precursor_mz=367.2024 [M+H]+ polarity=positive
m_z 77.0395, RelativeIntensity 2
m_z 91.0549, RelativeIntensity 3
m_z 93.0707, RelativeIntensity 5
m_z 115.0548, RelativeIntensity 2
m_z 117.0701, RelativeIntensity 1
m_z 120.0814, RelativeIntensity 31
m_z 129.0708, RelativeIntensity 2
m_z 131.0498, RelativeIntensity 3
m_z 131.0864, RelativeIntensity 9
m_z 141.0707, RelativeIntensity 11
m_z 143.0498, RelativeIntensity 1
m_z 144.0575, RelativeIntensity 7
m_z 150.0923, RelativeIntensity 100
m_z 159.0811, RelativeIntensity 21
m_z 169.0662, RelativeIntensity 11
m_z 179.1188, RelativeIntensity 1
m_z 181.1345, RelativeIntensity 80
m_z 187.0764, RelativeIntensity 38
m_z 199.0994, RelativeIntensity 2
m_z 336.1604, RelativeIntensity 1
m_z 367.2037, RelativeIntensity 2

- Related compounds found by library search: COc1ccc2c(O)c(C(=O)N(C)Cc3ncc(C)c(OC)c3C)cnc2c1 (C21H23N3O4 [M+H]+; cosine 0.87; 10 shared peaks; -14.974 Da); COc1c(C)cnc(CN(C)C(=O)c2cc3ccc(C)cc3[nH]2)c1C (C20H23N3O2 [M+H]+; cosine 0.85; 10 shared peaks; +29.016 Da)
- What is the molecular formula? C22H26N2O3
- What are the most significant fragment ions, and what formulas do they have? 187.0764 C12H11O2+; 181.1345 C10H17N2O+; 169.0662 C12H9O+; 159.0811 C11H11O+; 150.0923 C9H12NO+; 141.0707 C11H9+; 131.0864 C10H11+; 120.0814 C8H10N+
- Resolved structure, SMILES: COc1c(C)cnc(CN(C)C(=O)C2CC23CCOc2ccccc23)c1C
- Instrument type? Bruker timsTOF Pro 2
- CE: 40 eV
- CCS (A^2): 191.0
